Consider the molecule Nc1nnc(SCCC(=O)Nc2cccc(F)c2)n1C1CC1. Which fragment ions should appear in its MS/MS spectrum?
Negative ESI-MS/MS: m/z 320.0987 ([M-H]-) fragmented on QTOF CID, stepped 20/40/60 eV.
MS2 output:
72.9873 8
81.0464 10
113.0176 2
114.0009 11
123.0674 4
155.0400 100
164.0518 2
320.0991 6
CCS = 172.6
